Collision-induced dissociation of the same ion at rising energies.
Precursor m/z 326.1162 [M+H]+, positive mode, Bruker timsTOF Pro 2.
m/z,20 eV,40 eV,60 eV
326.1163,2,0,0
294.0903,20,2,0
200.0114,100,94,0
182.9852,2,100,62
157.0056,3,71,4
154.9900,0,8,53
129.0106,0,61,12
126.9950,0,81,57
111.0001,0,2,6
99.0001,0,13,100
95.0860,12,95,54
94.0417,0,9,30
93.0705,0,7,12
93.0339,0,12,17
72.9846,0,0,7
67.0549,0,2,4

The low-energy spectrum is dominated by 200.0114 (C8H7ClNO3+), the high-energy spectrum by 99.0001 (C5H4Cl+).
{"fragments": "294.0903 C15H17ClNO3+, 200.0114 C8H7ClNO3+, 182.9852 C8H4ClO3+, 157.0056 C7H6ClO2+, 154.9900 C7H4ClO2+, 129.0106 C6H6ClO+, 126.9950 C6H4ClO+, 99.0001 C5H4Cl+", "formula": "C16H20ClNO4", "smiles": "COCCC1(NC(=O)c2cc(Cl)c3c(c2)OCO3)CCCC1"}
